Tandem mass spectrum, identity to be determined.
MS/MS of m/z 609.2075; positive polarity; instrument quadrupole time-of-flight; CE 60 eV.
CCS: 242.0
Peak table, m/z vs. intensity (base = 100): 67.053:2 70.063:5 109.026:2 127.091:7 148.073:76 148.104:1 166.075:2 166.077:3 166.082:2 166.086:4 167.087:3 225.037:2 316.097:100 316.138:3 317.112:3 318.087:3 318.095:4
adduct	[2M+Na]+
formula	C15H19NO3S
smiles	CC(CN(C(=O)C1CC1c1ccsc1)C1CC1)C(=O)O
